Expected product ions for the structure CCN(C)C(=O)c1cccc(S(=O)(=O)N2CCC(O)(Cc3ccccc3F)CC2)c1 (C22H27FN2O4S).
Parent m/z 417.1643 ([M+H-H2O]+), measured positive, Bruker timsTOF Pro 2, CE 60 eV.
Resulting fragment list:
5–30 %	75.023 76.030 77.039 79.054 91.054 103.018 103.055 106.069 119.073 134.097 146.055 176.088
> 30 %	86.060 104.026 105.034 105.070 109.045 147.068 162.092 163.100
